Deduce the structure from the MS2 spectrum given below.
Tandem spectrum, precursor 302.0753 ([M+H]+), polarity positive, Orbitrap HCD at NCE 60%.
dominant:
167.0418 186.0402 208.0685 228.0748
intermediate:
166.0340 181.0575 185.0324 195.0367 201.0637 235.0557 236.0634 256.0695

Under [M+H]+, neutral M equals 302.0753 - 1.0073 = 301.0680 Da.
Candidates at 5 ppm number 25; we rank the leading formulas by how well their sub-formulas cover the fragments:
C12H10F3N3O3 +2.0 ppm, 100%
C7H16FN5O3S2 +0.5 ppm, 67%
C10H7N9O3 +2.8 ppm, 56%
C12H10F3N3O3 explains the most fragment signal, so it is taken as the formula (+2.0 ppm, 8 rings plus double bonds).
Top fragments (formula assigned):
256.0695 C11H9F3N3O+, loss of formic acid (or H2O + CO) (CH2O2)
228.0748 C10H9F3N3+, loss of C2H2O3
208.0685 C10H8F2N3+, loss of C2H3FO3
195.0367 C9H5F2N2O+, loss of C3H6FNO2
186.0402 C8H5F3N2+, loss of C4H6NO3
167.0418 C8H5F2N2+, loss of C4H6FNO3
166.0340 C8H4F2N2+, loss of C4H7FNO3
Assigned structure C(C)(NC(=O)c1ccn2cc(C(F)(F)F)nc2c1)C(=O)O; molecular formula C12H10F3N3O3.
